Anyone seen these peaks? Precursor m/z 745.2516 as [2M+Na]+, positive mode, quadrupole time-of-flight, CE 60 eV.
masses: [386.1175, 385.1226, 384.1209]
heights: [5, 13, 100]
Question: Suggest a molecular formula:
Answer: C17H20ClN5O2
